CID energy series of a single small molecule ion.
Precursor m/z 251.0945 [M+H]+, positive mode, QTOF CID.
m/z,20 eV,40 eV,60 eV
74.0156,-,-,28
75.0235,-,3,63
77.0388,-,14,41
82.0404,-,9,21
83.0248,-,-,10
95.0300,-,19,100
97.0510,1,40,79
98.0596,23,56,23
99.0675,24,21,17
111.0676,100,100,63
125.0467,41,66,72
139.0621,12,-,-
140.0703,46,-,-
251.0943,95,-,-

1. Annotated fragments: 99.0675 C3H7N4+, 97.0510 C3H5N4+, 95.0300 C6H4F+, 82.0404 C3H4N3+, 77.0388 C6H5+, 75.0235 C6H3+
2. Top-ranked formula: C11H11FN4O2
3. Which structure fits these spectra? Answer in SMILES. Cn1cnnc1NC(=O)COc1ccccc1F
